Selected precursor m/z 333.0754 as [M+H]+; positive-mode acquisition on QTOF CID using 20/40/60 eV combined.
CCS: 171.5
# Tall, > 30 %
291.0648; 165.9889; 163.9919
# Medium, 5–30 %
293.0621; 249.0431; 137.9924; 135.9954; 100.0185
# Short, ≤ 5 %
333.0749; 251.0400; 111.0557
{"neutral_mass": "332.0676", "fragments": "291.0648 C13H12ClN4O2+; 163.9919 C8H3ClNO+; 135.9954 C7H3ClN+", "formula": "C15H13ClN4O3", "smiles": "Cc1nc(C2CN(C(=O)c3cc(C#N)ccc3Cl)CCO2)no1"}
